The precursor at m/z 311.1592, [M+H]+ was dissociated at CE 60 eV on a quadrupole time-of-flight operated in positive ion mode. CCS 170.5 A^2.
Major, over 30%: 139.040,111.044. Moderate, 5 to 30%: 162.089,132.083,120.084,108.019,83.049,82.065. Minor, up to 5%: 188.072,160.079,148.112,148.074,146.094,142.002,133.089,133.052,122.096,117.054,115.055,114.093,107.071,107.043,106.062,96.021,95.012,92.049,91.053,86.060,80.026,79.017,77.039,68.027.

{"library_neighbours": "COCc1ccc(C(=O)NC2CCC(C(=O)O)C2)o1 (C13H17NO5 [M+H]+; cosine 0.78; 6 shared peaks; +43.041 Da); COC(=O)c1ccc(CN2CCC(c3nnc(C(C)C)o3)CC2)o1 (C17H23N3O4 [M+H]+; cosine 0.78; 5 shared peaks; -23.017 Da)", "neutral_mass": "310.1529", "formula": "C15H22N2O5", "precursor_ion": "C15H23N2O5+", "fragments": "139.040 C7H7O3+, 111.044 C6H7O2+, 83.049 C5H7O+", "smiles": "CNC(=O)C1(COC)CCCN1C(=O)c1ccc(COC)o1"}
